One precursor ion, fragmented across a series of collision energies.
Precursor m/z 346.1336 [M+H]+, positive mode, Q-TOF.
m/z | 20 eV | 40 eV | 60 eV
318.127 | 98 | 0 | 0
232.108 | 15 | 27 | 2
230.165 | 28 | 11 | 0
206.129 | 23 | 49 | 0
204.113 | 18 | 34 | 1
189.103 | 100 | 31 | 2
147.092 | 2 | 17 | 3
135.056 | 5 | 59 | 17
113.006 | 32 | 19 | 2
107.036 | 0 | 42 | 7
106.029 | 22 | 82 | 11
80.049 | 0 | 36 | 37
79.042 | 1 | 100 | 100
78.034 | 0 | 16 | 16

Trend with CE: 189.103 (C11H13N2O+) dominant early, 79.042 (C5H5N+) dominant late.
Q: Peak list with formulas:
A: 232.108 C12H14N3O2+, 206.129 C11H16N3O+, 204.113 C11H14N3O+, 189.103 C11H13N2O+, 147.092 C9H11N2+, 135.056 C7H7N2O+, 106.029 C6H4NO+, 80.049 C5H6N+
Q: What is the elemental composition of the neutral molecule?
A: C16H19N5O2S
Q: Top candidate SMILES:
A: CCc1nnsc1C(=O)NC1CCN(C(=O)c2ccncc2)CC1
